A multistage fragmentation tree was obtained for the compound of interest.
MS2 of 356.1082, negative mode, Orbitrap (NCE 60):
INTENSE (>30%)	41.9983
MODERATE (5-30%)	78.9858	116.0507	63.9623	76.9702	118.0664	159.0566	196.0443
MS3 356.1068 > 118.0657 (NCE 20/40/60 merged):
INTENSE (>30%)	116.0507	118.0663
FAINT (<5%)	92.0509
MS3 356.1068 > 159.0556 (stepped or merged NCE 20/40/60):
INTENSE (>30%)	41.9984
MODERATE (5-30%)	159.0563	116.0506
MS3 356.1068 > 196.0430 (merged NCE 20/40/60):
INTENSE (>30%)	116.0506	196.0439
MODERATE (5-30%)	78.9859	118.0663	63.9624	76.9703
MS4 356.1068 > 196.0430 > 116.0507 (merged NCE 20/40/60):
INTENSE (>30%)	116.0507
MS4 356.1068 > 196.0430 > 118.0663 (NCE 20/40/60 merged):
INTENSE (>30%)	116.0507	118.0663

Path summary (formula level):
C18H18N3O3S- -(C10H10N2O3S)-> C8H8N-
C18H18N3O3S- -(C9H11NO2S)-> C9H7N2O-
C18H18N3O3S- -(C9H8N2O)-> C9H10NO2S- -(CH4O2S)-> C8H6N-
C18H18N3O3S- -(C9H8N2O)-> C9H10NO2S- -(CH2O2S)-> C8H8N-
Precursor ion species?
[M-H]-
Neutral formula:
C18H19N3O3S
Structure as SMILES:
c1ccc(NS(C)(=O)=O)c(C(C)NC(=O)c2cccc(CC#N)c2)c1
